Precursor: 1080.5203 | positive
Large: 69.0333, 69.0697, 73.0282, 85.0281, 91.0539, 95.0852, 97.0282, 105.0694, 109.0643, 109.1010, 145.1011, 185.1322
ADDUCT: [M+NH4]+
NEUTRAL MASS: 1062.4883
FORMULA: C50H78O24
DIAGNOSTIC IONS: 69.0697 = prenyl cation
CLASS: Steroids and steroid derivatives / Steroidal glycosides
SMILES: O=C1C=C2C(CCC3CC(OC4OC(CO)C(OC5OC(CO)C(O)C(OC6OCC(O)C(O)C6O)C5OC5OC(CO)C(O)C(O)C5O)C(O)C4O)C(O)CC23C)C2CC3OC4(CCC(C)CO4)C(C)C3C12C
MAIN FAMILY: Asparagaceae
INSTRUMENT: Orbitrap ID-X
COLLISION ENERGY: NCE 60%
